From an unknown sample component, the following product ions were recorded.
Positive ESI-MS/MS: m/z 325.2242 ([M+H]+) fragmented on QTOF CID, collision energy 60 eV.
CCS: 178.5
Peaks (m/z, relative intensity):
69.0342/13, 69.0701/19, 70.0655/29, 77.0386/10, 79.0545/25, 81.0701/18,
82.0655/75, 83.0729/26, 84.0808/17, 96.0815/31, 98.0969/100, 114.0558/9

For [M+H]+ the neutral molecule weighs 325.2242 - 1.0073 = 324.2169.
My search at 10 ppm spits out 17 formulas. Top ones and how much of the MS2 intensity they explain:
C16H28N4O3 +2.4 ppm, 100%
C14H25FN8 -5.2 ppm, 98%
C21H28N2O -10.0 ppm, 98%
In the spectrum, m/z 114.0558 is attributed to C5H8NO2+ from C16H28N4O3, which C14H25FN8 cannot reproduce.
The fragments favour C16H28N4O3 (+2.4 ppm; RDBE 5).
Can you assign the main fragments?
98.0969 C6H12N+, loss of C10H17N3O3
96.0815 C6H10N+, loss of C10H19N3O3
84.0808 C5H10N+, loss of C11H19N3O3; tetrahydropyridinium (piperidine type)
83.0729 C5H9N+, loss of C11H20N3O3
82.0655 C5H8N+, loss of C11H21N3O3
81.0701 C6H9+, loss of C10H20N4O3
79.0545 C6H7+, loss of C10H22N4O3
70.0655 C4H8N+, loss of C12H21N3O3
69.0701 C5H9+, loss of C11H20N4O3
Pieces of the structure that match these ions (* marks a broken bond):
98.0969 *C1CN(*)CCC1C
96.0815 *C1CN(*)CCC1C
Formula C16H28N4O3 - structure COC1CN(C(=O)NCCCc2nc(C(C)C)no2)CCC1C.
Spatial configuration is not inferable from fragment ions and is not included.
